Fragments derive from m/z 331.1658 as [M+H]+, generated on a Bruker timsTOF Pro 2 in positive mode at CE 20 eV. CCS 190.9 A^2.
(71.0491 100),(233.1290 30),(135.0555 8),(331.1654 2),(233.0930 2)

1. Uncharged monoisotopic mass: 330.1580
2. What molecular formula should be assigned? C18H22N2O4
3. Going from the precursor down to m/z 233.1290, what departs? C5H6O2
4. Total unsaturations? 9
5. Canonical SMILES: CC(C)(C)CC(=O)Oc1ccc(-c2noc(C3CCCO3)n2)cc1
6. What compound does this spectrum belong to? 4-[5-(oxolan-2-yl)-1,2,4-oxadiazol-3-yl]phenyl 3,3-dimethylbutanoate
